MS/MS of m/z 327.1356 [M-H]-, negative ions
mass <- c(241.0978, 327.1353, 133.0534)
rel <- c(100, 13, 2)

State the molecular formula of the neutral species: C18H20N2O4
Propose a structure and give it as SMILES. COC(=O)C1CN(C(=O)c2cccn2C)CC1c1ccc(O)cc1
Compound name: rac-methyl (3R,4S)-4-(4-hydroxyphenyl)-1-(1-methyl-1H-pyrrole-2-carbonyl)pyrrolidine-3-carboxylate
Instrument: Bruker timsTOF Pro 2
Collision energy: 20 eV
Collision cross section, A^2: 187.5
